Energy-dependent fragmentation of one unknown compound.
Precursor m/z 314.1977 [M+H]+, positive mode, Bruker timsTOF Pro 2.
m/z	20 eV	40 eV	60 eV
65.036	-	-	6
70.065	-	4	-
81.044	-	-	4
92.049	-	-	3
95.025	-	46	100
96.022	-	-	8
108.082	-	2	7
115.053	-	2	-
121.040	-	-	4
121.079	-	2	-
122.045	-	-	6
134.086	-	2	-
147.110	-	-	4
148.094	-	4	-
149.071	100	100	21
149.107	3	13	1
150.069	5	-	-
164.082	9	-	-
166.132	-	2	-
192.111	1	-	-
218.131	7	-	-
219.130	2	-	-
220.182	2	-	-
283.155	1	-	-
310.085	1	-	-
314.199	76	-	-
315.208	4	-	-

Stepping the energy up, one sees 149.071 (C8H9N2O+) lose its lead to 95.025 (C4H3N2O+).
Interpreted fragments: 149.107 C9H13N2+, 149.071 C8H9N2O+, 95.025 C4H3N2O+. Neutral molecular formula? C17H23N5O. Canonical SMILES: Cc1nn(C)cc1C1CCCN1C(=O)c1cnn(C2CCC2)c1.
